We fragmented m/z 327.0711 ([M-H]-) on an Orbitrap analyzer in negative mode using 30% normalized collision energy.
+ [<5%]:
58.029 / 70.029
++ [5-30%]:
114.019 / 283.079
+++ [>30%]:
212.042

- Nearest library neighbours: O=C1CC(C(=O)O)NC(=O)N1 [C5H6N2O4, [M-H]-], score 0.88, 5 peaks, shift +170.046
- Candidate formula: C13H11F3N4O3
- What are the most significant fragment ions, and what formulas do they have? 58.029 C2H4NO-
- What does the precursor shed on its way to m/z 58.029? C11H6F3N3O2
- Any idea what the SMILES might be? FC(F)(F)c1nc(NC(CC(N)=O)C(=O)O)c2ccccc2n1
